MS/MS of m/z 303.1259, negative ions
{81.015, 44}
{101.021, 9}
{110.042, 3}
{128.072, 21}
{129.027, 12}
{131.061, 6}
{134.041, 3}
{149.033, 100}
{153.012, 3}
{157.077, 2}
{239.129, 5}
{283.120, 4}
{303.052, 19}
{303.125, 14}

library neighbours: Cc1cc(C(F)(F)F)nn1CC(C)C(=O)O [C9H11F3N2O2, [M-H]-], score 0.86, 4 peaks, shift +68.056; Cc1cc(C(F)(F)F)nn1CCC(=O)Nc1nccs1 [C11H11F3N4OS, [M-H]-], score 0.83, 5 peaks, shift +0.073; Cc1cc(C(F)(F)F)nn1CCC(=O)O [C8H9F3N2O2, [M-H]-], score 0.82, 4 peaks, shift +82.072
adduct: [M-H]-
candidate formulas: C12H21ClF4N2 (+0.8 ppm), C15H17FN4O2 (-1.2 ppm), C18H16N4O (+2.5 ppm), C8H17FN10S (-3.5 ppm), C10H20F4N4S (-4.3 ppm); 20 CHNOPSFCl formulas within 5 ppm
formula: C15H17FN4O2
precursor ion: C15H16FN4O2-
fragments: 283.120 C15H15N4O2-; 239.129 C14H15N4-; 128.072 C6H10NO2-
class: Azoles / Triazoles
smiles: O=C(O)C1CCN(Cc2cnnn2-c2ccccc2F)CC1
instrument: Orbitrap ID-X, MSn scans merged into one pseudo-MS2
collision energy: merged NCE 20/30/40/60
